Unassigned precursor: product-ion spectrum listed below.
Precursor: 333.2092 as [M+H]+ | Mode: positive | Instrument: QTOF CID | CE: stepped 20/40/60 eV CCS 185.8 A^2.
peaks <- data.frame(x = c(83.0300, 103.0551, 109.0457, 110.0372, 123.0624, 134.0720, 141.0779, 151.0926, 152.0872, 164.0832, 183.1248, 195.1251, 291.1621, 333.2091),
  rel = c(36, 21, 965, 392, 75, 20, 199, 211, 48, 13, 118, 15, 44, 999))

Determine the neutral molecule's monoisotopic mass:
332.2012
Write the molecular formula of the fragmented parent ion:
C18H26FN4O+
Q: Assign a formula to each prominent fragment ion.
183.1248 C8H15N4O+; 151.0926 C10H12F+; 141.0779 C5H9N4O+; 110.0372 C4H4N3O+; 109.0457 C7H6F+
Peak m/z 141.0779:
C5H9N4O+
From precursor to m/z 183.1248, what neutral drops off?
C10H11F
Do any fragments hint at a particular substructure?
109.0457 = fluorobenzyl
Composition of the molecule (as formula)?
C18H25FN4O
Rings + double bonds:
8
Which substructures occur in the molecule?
amide; aniline nitrogen; benzene ring; pyrazole; aryl fluoride
Structure, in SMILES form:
CC(C)C(c1ccc(F)cc1)N(C)C(=O)c1cnn(C(C)C)c1N
